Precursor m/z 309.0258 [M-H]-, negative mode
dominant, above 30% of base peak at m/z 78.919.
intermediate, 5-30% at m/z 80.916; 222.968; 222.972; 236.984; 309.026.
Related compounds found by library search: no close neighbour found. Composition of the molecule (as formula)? C13H15BrN2O2. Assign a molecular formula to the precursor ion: C13H14BrN2O2-. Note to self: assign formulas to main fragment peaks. 78.919 Br-. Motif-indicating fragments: 78.919 = bromide. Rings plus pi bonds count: 7. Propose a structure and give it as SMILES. COCC(O)CNc1ccc2cccc(Br)c2n1. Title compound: 1-[(8-bromoquinolin-2-yl)amino]-3-methoxypropan-2-ol. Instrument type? Bruker timsTOF Pro 2. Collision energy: stepped 20/40/60 eV. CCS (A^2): 161.0.
